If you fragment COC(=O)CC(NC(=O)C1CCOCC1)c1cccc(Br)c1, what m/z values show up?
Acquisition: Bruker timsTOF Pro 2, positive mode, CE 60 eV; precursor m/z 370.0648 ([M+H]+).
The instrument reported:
65.040 57
67.054 574 C5H7+
78.045 76 C6H6+
85.067 204
91.054 474 C7H7+
92.063 509
102.047 739
119.047 48
130.040 65
180.964 142 C8H6Br+
182.942 82
183.973 176
183.976 124 C7H7BrN+
185.974 275
198.975 999 C8H8BrO+
CCS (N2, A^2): 178.4
